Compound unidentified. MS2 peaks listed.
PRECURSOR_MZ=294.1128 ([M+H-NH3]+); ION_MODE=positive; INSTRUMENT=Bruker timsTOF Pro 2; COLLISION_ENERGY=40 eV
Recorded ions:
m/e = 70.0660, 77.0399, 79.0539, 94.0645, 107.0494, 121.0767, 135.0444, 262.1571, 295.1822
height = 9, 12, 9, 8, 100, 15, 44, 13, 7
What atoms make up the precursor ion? C18H16NO3+
Q: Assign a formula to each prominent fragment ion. 135.0444 C8H7O2+, 107.0494 C7H7O+, 94.0645 C6H8N+, 79.0539 C6H7+, 77.0399 C6H5+
What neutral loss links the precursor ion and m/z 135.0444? C10H9NO
Neutral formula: C18H18N2O3
Total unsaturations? 11
Which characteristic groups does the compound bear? amide, benzene ring, furan
SMILES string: NC(=O)C1c2ccccc2CCN1C(=O)c1ccoc1C1CC1
What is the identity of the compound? 2-(2-cyclopropylfuran-3-carbonyl)-1,2,3,4-tetrahydroisoquinoline-1-carboxamide
